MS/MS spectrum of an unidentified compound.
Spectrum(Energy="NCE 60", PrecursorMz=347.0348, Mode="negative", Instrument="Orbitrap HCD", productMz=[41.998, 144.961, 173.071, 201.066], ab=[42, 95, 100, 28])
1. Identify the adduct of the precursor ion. [M-H]-
2. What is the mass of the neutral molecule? 348.0432
3. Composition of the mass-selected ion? C17H13Cl2N2O2-
4. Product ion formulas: 201.066 C11H9N2O2-, 173.071 C10H9N2O-, 144.961 C6H3Cl2-, 41.998 CNO-
5. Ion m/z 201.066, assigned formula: C11H9N2O2-
6. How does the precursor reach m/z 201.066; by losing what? C6H4Cl2
7. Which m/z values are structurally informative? 41.998 = cyanate
8. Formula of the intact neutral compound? C17H14Cl2N2O2
9. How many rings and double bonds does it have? 11
10. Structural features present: amide; lactam; benzene ring; aryl chloride
11. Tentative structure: O=C(Nc1ccc(N2CCCC2=O)cc1)c1ccc(Cl)c(Cl)c1
